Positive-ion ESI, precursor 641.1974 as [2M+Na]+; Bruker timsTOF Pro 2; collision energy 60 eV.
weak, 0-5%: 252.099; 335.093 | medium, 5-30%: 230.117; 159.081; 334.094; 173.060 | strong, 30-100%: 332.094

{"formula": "C15H19NO4S", "groups": "amide; sulfone; benzene ring; furan", "smiles": "Cc1cc2cc(C(=O)NC(C)CS(C)(=O)=O)oc2cc1C"}
